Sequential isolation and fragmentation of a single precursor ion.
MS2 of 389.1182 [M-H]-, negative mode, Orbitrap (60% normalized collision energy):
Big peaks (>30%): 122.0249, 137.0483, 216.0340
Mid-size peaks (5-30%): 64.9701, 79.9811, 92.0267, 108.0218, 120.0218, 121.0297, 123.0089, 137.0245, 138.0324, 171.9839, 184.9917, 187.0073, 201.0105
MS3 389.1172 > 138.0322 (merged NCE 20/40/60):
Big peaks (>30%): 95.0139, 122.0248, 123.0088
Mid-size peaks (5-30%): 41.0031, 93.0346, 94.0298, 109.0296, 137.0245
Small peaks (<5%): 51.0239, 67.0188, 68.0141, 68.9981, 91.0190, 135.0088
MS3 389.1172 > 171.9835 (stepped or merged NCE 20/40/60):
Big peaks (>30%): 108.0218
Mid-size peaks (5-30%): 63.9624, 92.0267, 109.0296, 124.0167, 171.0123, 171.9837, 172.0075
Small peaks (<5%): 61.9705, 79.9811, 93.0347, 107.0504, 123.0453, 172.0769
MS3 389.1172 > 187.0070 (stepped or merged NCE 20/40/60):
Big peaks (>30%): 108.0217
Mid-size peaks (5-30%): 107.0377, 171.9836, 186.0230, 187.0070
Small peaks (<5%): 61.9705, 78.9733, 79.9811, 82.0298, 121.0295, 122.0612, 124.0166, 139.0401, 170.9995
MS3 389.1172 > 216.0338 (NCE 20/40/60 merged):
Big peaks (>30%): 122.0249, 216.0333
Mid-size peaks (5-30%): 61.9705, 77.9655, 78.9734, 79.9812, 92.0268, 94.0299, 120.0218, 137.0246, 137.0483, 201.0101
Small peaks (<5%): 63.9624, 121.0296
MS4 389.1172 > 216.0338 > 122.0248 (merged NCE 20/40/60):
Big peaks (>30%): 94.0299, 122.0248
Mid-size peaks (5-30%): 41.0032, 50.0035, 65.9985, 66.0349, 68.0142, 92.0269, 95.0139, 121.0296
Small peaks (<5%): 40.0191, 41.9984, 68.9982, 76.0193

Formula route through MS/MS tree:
C19H21N2O5S- -(C12H14N2O)-> C7H7O4S-
C19H21N2O5S- -(C11H11NO)-> C8H10NO4S-
Question: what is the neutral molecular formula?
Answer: C19H22N2O5S
Question: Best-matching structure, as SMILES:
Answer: c1cccc(N2CC(CNS(=O)(=O)c3cc(OC)ccc3OC)CC2=O)c1
